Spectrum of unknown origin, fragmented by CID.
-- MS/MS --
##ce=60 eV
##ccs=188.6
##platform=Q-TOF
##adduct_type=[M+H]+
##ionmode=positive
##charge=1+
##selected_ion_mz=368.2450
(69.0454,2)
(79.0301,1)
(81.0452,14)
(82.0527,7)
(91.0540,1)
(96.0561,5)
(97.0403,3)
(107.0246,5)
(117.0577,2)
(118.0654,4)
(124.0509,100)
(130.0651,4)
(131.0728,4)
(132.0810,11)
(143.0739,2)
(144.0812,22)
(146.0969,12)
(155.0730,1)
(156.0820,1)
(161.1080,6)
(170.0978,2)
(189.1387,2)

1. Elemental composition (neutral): C21H29N5O
2. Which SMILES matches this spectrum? CCC(C)n1ncc(NC(=O)N2CCCN3c4ccccc4CC3C2)c1C
3. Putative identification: N-[1-(butan-2-yl)-5-methyl-1H-pyrazol-4-yl]-1H,2H,3H,4H,5H,11H,11aH-[1,4]diazepino[1,2-a]indole-2-carboxamide
